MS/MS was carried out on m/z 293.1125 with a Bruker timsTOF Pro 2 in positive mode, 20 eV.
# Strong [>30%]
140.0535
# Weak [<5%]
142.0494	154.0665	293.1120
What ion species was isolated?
[M+H]+
Based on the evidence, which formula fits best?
C15H17FN2OS
Formula, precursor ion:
C15H18FN2OS+
In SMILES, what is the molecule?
Cc1cnc(C(C)(C)NC(=O)Cc2ccc(F)cc2)s1
